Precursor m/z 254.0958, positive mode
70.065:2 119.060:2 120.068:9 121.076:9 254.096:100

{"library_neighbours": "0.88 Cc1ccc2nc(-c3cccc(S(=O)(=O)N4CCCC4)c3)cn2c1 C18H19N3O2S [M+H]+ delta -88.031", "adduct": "[M+H]+", "formula": "C11H15N3O2S", "fragments": "121.076 C7H9N2+; 120.068 C7H8N2+", "rdbe": "6", "groups": "sulfonamide, pyridine, pyrrolidine", "smiles": "O=S(=O)(N1CCCC1)N1CCc2cccnc21", "name": "1-{1H,2H,3H-pyrrolo[2,3-b]pyridine-1-sulfonyl}pyrrolidine", "instrument": "Orbitrap ID-X", "collision_energy": "NCE 20"}
